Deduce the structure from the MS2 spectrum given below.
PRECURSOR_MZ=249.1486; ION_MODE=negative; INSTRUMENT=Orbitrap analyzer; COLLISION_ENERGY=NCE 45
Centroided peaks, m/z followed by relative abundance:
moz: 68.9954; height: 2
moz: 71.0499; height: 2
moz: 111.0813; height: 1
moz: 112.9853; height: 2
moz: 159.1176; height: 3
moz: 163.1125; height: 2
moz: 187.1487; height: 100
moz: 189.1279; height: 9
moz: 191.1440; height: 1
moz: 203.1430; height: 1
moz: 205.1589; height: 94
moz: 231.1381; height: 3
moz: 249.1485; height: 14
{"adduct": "[M-H]-", "fragments": "231.1381 C15H19O2-, 205.1589 C14H21O-, 189.1279 C13H17O-, 187.1487 C14H19-, 159.1176 C12H15-", "formula": "C15H22O3", "class": "Lipids and lipid-like molecules > Prenol lipids > Sesquiterpenoids", "groups": "carboxylic acid, alcohol", "smiles": "CC1CCC2C(C(=O)O)=CC3(O)CC(C)(C)CC123"}
